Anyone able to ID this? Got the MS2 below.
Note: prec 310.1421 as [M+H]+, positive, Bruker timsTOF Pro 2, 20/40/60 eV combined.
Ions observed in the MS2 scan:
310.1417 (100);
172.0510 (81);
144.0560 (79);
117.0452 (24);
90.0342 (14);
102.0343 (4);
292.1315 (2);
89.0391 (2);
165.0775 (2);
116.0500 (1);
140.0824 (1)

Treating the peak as [M+H]+ leaves a neutral of 310.1421 - 1.0073 = 309.1348 Da.
10 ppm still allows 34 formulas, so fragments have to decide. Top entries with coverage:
C12H16FN7O2 -0.4 ppm, 100%
C13H20N5O2P -2.1 ppm, 99%
C15H15N7O +3.3 ppm, 100%
Coverage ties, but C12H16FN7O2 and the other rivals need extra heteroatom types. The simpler C15H15N7O is right (+3.3 ppm; RDBE 12).
Sub-formulas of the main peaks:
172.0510 C9H6N3O+, loss of C6H10N4
144.0560 C8H6N3+, loss of C7H10N4O
102.0343 C7H4N+, loss of C8H12N6O
90.0342 C6H4N+, loss of C9H12N6O
These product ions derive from c1(NC(=O)c2cccc(-c3ncn[nH]3)c2)nnc2n1CCCC2, molecular formula C15H15N7O.
